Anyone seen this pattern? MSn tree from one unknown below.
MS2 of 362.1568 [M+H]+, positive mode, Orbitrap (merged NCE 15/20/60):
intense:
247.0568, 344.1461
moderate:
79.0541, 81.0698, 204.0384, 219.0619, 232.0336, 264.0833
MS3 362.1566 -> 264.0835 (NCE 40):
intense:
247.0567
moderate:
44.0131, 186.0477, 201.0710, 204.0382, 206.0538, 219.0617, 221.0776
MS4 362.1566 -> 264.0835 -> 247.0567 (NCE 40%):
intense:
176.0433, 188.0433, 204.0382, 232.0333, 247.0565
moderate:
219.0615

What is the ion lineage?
C20H22F2NO3+ -(C6H10O)-> C14H12F2NO2+ -(H3N)-> C14H9F2O2+
formula: C20H21F2NO3
smiles: COc1ccc(-c2ccc(C(=O)NCCC3(O)CCC3)c(F)c2)c(F)c1
name: 2',3-difluoro-N-[2-(1-hydroxycyclobutyl)ethyl]-4'-methoxy-[1,1'-biphenyl]-4-carboxamide
